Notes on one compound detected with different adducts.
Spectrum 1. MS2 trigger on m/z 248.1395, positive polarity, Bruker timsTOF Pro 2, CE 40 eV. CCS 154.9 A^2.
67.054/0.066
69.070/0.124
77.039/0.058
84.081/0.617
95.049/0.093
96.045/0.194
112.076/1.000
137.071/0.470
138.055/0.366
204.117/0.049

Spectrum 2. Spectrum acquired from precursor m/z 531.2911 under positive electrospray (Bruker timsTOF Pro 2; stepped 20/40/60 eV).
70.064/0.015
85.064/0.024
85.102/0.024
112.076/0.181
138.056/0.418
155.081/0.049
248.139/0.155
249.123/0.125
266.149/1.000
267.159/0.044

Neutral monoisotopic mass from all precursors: 265.1428 from 248.1395 as [M+H-H2O]+, 265.1419 from 531.2911 as [2M+H]+.
What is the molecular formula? C13H19N3O3. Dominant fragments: from the [2M+H]+ precursor, 266.149 C13H20N3O3+, 249.123 C13H17N2O3+, 248.139 C13H18N3O2+, 138.056 C7H8NO2+, 112.076 C6H10NO+. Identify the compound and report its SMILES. CCc1nc(C(=O)NC2CCC(=O)NC2C)c(C)o1.
